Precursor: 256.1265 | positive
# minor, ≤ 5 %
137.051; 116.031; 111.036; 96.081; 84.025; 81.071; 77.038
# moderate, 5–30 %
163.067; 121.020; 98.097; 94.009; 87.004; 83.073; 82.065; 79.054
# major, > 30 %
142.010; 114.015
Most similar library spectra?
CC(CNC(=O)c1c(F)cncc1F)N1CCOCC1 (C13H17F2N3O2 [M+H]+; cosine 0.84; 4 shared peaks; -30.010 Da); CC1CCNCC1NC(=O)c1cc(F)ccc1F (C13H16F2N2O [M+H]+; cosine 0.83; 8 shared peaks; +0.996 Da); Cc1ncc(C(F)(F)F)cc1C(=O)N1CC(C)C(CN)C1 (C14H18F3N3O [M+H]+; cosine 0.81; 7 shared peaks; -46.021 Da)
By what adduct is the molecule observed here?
[M+H]+
Top-ranked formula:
C12H15F2N3O
Can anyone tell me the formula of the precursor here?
C12H16F2N3O+
Product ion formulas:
142.010 C6H2F2NO+, 114.015 C5H2F2N+, 82.065 C5H8N+
Assign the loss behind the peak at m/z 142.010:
C6H14N2
2D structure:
CC1(C)NCCC1NC(=O)c1c(F)cncc1F
Best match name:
N-(2,2-dimethylpyrrolidin-3-yl)-3,5-difluoropyridine-4-carboxamide
MS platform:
Bruker timsTOF Pro 2
Collision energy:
60 eV
Collision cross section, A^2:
154.5
